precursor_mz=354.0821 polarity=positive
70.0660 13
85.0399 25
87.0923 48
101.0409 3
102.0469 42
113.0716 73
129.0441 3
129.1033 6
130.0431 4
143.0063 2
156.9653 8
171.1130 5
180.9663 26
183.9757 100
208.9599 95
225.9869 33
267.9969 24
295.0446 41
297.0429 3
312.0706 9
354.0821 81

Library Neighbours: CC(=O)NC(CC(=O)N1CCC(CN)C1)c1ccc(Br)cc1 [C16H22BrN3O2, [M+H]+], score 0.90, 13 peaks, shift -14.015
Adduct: [M+H]+
Formula: C15H20BrN3O2
Fragments: 295.0446 C13H16BrN2O+; 208.9599 C9H6BrO+; 183.9757 C7H7BrN+; 113.0716 C5H9N2O+; 87.0923 C4H11N2+
Diagnostic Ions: 70.0660 = pyrrolinium (proline/pyrrolidine immonium)
Groups: amide; primary amine; benzene ring; pyrrolidine; aryl bromide
Smiles: CC(=O)NC(CC(=O)N1CCC(N)C1)c1ccc(Br)cc1
Instrument: Bruker timsTOF Pro 2
Collision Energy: stepped 20/40/60 eV
Ccs: 178.1
